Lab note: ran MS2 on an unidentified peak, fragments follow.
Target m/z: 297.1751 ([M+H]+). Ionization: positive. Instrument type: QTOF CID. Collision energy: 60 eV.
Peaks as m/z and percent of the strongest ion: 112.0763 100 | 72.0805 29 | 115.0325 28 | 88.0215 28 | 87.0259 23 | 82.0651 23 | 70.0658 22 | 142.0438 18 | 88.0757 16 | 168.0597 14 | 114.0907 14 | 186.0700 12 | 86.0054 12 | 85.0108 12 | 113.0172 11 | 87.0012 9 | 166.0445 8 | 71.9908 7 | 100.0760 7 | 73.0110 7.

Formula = C14H24N4OS
Name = N-(cyclopropylmethyl)-3-ethyl-N-[(4-methylmorpholin-2-yl)methyl]-1,2,4-thiadiazol-5-amine
Smiles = CCc1nsc(N(CC2CC2)CC2CN(C)CCO2)n1
